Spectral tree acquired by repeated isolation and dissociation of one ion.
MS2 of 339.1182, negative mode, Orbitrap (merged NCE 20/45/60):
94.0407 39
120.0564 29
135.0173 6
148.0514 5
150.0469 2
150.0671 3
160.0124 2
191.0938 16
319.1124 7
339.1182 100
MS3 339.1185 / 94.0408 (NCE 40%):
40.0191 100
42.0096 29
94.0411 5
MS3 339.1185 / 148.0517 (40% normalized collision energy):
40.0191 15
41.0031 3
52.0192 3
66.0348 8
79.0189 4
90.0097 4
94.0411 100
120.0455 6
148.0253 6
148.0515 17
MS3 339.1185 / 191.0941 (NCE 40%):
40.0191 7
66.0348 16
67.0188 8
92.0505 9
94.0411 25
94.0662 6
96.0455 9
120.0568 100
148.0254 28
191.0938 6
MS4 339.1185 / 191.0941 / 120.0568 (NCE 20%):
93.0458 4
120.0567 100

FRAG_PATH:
C14H14F3N6O-, minus C10H10F3N3O gives C4H4N3-
C14H14F3N6O-, minus C7H8F3N3 gives C7H6N3O-
C14H14F3N6O-, minus C5H3F3N2 gives C9H11N4O-, minus C3H5NO gives C6H6N3-
Adduct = [M-H]-
Formula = C14H15F3N6O
Smiles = C1(C(=O)N2CCn3c(cnc3C(F)(F)F)C2)CCc2n[nH]nc2C1
